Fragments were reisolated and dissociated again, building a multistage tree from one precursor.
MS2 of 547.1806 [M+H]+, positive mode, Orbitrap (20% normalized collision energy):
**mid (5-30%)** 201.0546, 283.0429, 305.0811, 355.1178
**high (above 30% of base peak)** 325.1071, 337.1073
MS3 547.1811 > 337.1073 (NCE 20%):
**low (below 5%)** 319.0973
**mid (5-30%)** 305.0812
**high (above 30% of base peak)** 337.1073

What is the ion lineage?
C27H31O12+ -(C7H14O7)-> C20H17O5+
{"formula": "C27H30O12", "class": "Phenylpropanoids and polyketides > 2-arylbenzofuran flavonoids", "smiles": "COc1cc(C2Oc3c(OC)cc(C=CC(=O)OC4CC(O)(C(=O)O)CC(O)C4O)cc3C2CO)ccc1O"}
